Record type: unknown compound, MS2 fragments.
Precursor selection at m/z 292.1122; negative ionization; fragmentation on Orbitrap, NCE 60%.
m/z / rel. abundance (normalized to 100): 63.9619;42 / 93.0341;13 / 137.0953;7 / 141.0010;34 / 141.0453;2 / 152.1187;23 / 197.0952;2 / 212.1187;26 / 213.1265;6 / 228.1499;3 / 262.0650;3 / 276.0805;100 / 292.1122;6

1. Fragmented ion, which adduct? [M-H]-
2. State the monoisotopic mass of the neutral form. 293.1198
3. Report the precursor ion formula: C14H18N3O2S-
4. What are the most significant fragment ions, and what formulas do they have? 276.0805 C13H14N3O2S-, 141.0010 C6H5O2S-, 63.9619 O2S-
5. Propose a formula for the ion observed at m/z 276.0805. C13H14N3O2S-
6. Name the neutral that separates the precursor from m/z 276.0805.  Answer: CH4
7. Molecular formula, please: C14H19N3O2S
8. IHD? 7
9. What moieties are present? aniline nitrogen, sulfonamide, benzene ring, pyrazole
10. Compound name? N-(3-tert-butyl-1-methyl-1H-pyrazol-5-yl)benzenesulfonamide
11. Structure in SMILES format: n1c(C(C)(C)C)cc(NS(=O)(=O)c2ccccc2)n1C
